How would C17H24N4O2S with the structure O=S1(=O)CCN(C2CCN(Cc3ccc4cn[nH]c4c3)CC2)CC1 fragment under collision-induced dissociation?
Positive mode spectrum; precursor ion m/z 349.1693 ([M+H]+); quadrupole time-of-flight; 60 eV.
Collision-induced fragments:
moz = 77.040 ab = 11 ann = C6H5+
moz = 103.055 ab = 6
moz = 104.051 ab = 5
moz = 131.061 ab = 100 ann = C8H7N2+
CCS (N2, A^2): 179.7
